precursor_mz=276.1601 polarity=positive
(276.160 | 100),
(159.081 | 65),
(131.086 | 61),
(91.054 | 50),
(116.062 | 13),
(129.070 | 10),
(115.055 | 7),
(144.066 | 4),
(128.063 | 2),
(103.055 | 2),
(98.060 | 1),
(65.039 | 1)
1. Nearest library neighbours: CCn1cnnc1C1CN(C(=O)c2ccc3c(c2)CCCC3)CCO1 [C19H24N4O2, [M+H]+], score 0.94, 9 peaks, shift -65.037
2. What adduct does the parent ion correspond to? [M+H]+
3. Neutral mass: 275.1521
4. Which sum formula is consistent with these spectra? C16H21NO3
5. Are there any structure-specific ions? 91.054 = benzyl/tropylium
6. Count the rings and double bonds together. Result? 7
7. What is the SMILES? O=C(c1cccc2c1CCCC2)N1CC(O)C(CO)C1
8. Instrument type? Bruker timsTOF Pro 2
9. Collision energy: stepped 20/40/60 eV
10. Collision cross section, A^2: 163.9
